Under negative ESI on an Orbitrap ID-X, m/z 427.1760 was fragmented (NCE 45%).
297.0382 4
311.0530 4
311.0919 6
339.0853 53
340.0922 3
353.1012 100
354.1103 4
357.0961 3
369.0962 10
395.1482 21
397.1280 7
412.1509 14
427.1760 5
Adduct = [M-H]-
Formula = C24H28O7
Precursor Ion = C24H27O7-
Class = Benzopyrans / 1-benzopyrans
Np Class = Shikimates and Phenylpropanoids; Xanthones; Plant xanthones
Groups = phenol; alcohol; methoxy; benzene ring; prenyl
Smiles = COc1c(O)cc2oc3cc(O)c(CC=C(C)C)c(O)c3c(=O)c2c1CCC(C)(C)O
Name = Garcinone d
